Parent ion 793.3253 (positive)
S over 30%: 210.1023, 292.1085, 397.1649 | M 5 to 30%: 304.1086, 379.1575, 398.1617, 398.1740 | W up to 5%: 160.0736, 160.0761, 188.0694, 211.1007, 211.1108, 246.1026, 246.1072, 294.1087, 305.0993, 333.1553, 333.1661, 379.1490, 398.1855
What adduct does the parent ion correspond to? [2M+H]+
Monoisotopic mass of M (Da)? 396.1586
Composition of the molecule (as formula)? C24H20N4O2
Groups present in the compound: amide, lactam, benzene ring, imidazole
Proposed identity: N-[2-(1H-1,3-benzodiazol-2-yl)phenyl]-5-oxo-1-phenylpyrrolidine-3-carboxamide
Elucidated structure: O=C(Nc1ccccc1-c1nc2ccccc2[nH]1)C1CC(=O)N(c2ccccc2)C1
MS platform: Bruker timsTOF Pro 2
Energy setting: 60 eV
CCS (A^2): 264.7
